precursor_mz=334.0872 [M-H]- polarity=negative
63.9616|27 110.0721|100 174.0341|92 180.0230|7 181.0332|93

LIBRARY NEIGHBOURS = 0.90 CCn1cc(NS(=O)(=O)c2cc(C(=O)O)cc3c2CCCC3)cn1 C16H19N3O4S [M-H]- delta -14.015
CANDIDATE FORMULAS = C15H17N3O4S (+1.5 ppm), C12H16ClF2N5O2 (-4.7 ppm), C14H20Cl2FN3O (-6.8 ppm); 75 CHNOPSFCl formulas within 10 ppm
FORMULA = C15H17N3O4S
GROUPS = carboxylic acid, sulfonamide, benzene ring, pyrazole
SMILES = CCn1cc(NS(=O)(=O)c2cc(C(=O)O)cc3c2CCC3)cn1
INSTRUMENT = Bruker timsTOF Pro 2
COLLISION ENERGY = 40 eV
CCS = 179.8
